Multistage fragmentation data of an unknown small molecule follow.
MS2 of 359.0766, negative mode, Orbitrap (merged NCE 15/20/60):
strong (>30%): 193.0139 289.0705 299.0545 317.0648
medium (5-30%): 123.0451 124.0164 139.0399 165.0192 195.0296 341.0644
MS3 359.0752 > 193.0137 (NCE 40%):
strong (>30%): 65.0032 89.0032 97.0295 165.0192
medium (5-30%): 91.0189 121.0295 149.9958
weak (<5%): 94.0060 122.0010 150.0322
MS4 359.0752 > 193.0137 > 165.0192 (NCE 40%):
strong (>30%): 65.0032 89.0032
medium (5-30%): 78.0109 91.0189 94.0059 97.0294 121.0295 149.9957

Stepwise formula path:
C18H15O8- -(C9H10O3)-> C9H5O5- -(CO)-> C8H5O4-
Adduct: [M-H]-
Formula: C18H16O8
Class: Flavonoids / O-methylated flavonoids
Smiles: COc1cc(O)c2c(c1)OC(c1ccc(O)c(O)c1)C(OC(C)=O)C2=O
Name: 3-O-acetylpadmatin
